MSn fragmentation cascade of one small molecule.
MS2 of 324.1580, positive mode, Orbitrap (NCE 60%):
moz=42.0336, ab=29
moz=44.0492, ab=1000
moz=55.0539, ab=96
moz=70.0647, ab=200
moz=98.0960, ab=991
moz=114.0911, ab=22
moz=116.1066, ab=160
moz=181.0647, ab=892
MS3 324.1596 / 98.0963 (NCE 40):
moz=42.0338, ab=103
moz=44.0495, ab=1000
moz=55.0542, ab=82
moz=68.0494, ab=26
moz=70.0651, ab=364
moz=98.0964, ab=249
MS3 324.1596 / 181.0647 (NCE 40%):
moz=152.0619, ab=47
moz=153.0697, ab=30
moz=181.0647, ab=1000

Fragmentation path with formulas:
C20H22NO3+, minus C14H10O3 gives C6H12N+
C20H22NO3+, minus C7H13NO2 gives C13H9O+
ADDUCT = [M+H]+
FORMULA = C20H21NO3
NAME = Xanthene-9-carboxylic acid, 1-methyl-4-piperidinyl ester
SMILES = CN1CCC(OC(=O)C2c3ccccc3Oc3ccccc32)CC1
